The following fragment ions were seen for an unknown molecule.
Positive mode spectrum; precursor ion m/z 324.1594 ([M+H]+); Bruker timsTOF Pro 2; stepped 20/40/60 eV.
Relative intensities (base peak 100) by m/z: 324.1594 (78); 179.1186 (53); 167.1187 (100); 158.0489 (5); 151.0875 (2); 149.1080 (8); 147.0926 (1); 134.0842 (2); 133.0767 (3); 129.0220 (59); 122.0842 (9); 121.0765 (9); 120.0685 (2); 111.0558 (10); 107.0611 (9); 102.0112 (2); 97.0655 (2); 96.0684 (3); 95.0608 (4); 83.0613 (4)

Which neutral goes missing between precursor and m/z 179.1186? C5H8ClN3. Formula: C15H22ClN5O. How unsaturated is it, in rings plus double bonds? 7. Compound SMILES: Cn1cc(Cl)c(CNCC2CCCOC2c2nccn2C)n1.
